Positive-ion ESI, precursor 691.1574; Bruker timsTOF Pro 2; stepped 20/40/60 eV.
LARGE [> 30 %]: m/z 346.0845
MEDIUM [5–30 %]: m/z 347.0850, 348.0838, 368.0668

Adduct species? [2M+H]+. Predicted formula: C14H14F3N3O2S. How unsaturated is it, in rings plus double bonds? 8. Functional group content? sulfonamide, benzene ring, pyrazole, trifluoromethyl. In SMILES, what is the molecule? CC1(NS(=O)(=O)c2cnn(-c3cccc(C(F)(F)F)c3)c2)CC1.
